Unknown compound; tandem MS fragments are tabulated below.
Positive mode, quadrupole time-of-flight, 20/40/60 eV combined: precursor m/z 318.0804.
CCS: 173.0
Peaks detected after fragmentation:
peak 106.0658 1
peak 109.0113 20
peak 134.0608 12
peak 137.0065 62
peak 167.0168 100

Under [M+H]+, neutral M equals 318.0804 - 1.0073 = 317.0731 Da.
Formula: C16H15NO4S, +3.0 ppm, RDBE 10 (one of 56 candidates at 10 ppm).
Subformula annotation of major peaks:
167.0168 C8H7O2S+, loss of C8H9NO2
137.0065 C7H5OS+, loss of C9H11NO3
134.0608 C8H8NO+, loss of C8H8O3S
109.0113 C6H5S+, loss of C10H11NO4
Give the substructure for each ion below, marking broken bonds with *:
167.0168 *C(=O)c1cc2c(s1)CCOC2
137.0065 *c1cc2c(s1)CCOC2
The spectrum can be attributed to 2-(2-{4H,6H,7H-thieno[3,2-c]pyran-2-amido}phenyl)acetic acid, C16H15NO4S, c1c(C(=O)Nc2ccccc2CC(=O)O)sc2c1COCC2.
